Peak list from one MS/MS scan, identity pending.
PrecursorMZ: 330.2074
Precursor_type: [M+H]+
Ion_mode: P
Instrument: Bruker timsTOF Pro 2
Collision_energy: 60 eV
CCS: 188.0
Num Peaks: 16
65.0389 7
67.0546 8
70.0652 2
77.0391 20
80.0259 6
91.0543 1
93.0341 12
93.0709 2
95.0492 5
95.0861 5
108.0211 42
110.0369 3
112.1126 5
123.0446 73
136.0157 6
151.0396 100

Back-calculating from [M+H]+, 330.2074 - 1.0073 yields a neutral mass of 329.2001 Da.
Filtering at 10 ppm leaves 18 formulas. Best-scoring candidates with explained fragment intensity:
C17H28FNO4 -0.3 ppm, 64%
C20H27NO3 +3.1 ppm, 97%
C14H28N5O2P +6.3 ppm, 64%
Best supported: C20H27NO3, mass error +3.1 ppm, RDBE 8.
My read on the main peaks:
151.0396 C8H7O3+, loss of C12H21N
123.0446 C7H7O2+, loss of C13H21NO
93.0341 C6H5O+, loss of C14H23NO2
80.0259 C5H4O+, loss of C15H24NO2
77.0391 C6H5+, loss of C14H23NO3; phenyl
67.0546 C5H7+, loss of C15H21NO3
65.0389 C5H5+, loss of C15H23NO3
Proposed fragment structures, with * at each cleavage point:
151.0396 *Oc1ccc(C(*)=O)cc1OC
123.0446 *Oc1ccc(*)cc1OC
67.0546 *C1CCCC1
65.0389 *CC(*)C1CC1
All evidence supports C20H27NO3 with the connectivity COc1cc(C(=O)N2CCCC2C2CC2)ccc1OC1CCCC1.
